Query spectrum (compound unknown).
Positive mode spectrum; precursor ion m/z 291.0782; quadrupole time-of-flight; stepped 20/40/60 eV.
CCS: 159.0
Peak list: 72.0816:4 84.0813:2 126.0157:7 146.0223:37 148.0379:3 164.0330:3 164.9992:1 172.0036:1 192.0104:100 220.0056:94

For [M+H]+ the neutral molecule weighs 291.0782 - 1.0073 = 290.0709.
56 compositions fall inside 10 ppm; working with C12H13F3N2OS (+2.9 ppm; RDBE 6).
Key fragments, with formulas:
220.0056 C8H5F3NOS+, loss of pyrrolidine (C4H9N)
192.0104 C7H5F3NS+, loss of C5H9NO
146.0223 C6H3F3N+, loss of C6H11NOS
72.0816 C4H10N+, loss of C8H4F3NOS
Which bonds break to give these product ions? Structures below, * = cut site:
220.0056 *C(=O)CSc1ccc(C(F)(F)F)cn1
192.0104 *CSc1ccc(C(F)(F)F)cn1
146.0223 *c1ccc(C(F)(F)F)cn1
72.0816 *N1CCCC1
Structure: O=C(CSc1ccc(C(F)(F)F)cn1)N1CCCC1 (C12H13F3N2OS).
